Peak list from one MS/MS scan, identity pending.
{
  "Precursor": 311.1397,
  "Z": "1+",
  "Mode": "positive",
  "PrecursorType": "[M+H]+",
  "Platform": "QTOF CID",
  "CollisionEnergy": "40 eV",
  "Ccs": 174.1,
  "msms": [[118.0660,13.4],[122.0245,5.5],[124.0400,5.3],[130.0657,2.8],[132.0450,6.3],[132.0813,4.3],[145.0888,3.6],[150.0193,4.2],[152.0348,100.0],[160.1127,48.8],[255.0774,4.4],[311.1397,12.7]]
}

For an [M+H]+ ion, the uncharged species has mass 311.1397 - 1.0073 = 310.1324 Da.
Exam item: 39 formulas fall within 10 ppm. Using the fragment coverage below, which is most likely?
C10H20ClFN6O2 +1.3 ppm, 81%
C15H19FN2O4 -1.5 ppm, 98%
C18H18N2O3 +2.2 ppm, 100%
C16H20F2N2S +2.9 ppm, 91%
C15H22N2O3S -8.7 ppm, 98%
Fragment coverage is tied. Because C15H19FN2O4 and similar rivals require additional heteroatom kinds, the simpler C18H18N2O3 is chosen (+2.2 ppm; RDBE 11).
Main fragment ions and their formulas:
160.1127 C11H14N+, loss of C7H5NO3
152.0348 C7H6NO3+, loss of C11H13N
132.0450 C8H6NO+, loss of C10H13NO2
122.0245 C6H4NO2+, loss of C12H15NO
118.0660 C8H8N+, loss of C10H11NO3
Substructure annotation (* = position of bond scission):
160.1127 *N1CCCCCc2ccccc21
152.0348 *C(=O)c1cncc(C(=O)O)c1
122.0245 *c1cncc(C(=O)O)c1
Identified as 5-(1,2,3,4,5,6-hexahydro-1-benzazocine-1-carbonyl)pyridine-3-carboxylic acid (C18H18N2O3); SMILES: O=C(O)c1cncc(C(=O)N2CCCCCc3ccccc32)c1
